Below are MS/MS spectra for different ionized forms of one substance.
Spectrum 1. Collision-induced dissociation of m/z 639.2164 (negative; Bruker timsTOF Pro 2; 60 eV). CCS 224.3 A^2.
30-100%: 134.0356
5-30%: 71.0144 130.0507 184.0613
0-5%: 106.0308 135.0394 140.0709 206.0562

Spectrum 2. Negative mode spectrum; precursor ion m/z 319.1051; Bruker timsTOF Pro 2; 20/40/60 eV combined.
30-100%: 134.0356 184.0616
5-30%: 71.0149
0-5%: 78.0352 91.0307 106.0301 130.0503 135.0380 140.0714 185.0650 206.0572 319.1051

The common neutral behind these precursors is 320.1118 from 639.2164 as [2M-H]-, 320.1124 from 319.1051 as [M-H]-.
Proposed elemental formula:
C14H16N4O5
Which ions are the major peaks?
from the [M-H]- precursor, 184.0616 C8H10NO4-; 134.0356 C6H4N3O-; 130.0503 C5H8NO3-; 71.0149 C3H3O2-
Give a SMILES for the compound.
n1(CCC(=O)N2CCOCC2C(=O)O)nc2ccccn2c1=O
